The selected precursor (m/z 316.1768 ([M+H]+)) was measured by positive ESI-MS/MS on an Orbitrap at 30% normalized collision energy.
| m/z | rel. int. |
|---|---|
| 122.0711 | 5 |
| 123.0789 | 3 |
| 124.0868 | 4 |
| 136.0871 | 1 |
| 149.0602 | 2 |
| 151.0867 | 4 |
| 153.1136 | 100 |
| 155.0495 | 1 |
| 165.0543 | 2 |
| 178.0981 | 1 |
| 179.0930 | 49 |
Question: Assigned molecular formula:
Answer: C16H21N5O2
Question: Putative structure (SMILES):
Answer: COc1ccc(NC(=O)NCc2nccc(N(C)C)n2)c(C)c1
